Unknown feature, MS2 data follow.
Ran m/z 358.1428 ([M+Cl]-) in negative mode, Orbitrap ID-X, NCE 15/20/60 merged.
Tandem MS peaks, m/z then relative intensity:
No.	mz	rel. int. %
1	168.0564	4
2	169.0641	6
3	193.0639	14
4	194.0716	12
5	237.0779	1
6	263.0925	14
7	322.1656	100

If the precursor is [M+Cl]-, then M = 358.1428 - 34.9694 = 323.1734 Da.
Within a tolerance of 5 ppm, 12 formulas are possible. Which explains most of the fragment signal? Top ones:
C13H21F4N5 +0.3 ppm, 80%
C10H25N7O3S -1.7 ppm, 93%
C18H29NS2 -2.3 ppm, 76%
C18H21N5O -3.7 ppm, 91%
Tied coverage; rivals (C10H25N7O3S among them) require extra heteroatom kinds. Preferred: C18H21N5O, -3.7 ppm, RDBE 11.
Identify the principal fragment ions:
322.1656 C18H20N5O-, loss of hydrogen chloride (ClH)
263.0925 C15H11N4O-, loss of C3H10ClN
194.0716 C12H8N3-, loss of C6H13ClN2O
193.0639 C12H7N3-, loss of C6H14ClN2O
169.0641 C10H7N3-, loss of C8H14ClN2O
168.0564 C10H6N3-, loss of C8H15ClN2O
Portions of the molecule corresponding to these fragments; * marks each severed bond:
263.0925 *C(C)NC(=O)c1cccc2[nH]c(-c3ccncc3)nc12
194.0716 *c1cccc2[nH]c(-c3ccncc3)nc12
193.0639 *c1cccc2[nH]c(-c3ccncc3)nc12
It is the C18H21N5O compound drawn as CC(CN(C)C)NC(=O)c1cccc2[nH]c(-c3ccncc3)nc12.
